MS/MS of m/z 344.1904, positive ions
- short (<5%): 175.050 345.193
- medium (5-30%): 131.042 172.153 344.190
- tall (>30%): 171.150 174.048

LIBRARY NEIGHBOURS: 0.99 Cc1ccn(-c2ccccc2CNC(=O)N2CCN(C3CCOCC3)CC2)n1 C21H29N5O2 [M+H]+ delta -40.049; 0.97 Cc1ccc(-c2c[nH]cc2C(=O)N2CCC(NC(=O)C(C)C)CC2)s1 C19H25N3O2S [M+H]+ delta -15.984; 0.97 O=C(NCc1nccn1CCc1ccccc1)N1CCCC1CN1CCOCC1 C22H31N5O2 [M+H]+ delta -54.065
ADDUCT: [M+H]+
NEUTRAL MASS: 343.1820
FORMULA: C15H23F2N5O2
FRAGMENTS: 174.048 C6H6F2N3O+, 171.150 C9H19N2O+, 131.042 C5H5F2N2+
SMILES: CC(C)(C)C(=O)N1CCN(C(=O)NCc2nccn2C(F)F)CC1
INSTRUMENT: Bruker timsTOF Pro 2
COLLISION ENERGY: 20 eV
CCS: 171.1
